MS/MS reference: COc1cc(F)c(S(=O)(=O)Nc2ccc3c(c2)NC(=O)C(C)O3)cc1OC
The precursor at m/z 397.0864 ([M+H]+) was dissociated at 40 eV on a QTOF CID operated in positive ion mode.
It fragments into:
30-100% at m/z 134.048, 135.055, 149.071, 150.079, 155.051, 171.045, 177.067, 203.018.
5-30% at m/z 121.076, 122.047, 123.056, 132.044, 143.051, 148.063, 159.056, 160.064.
CCS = 198.1
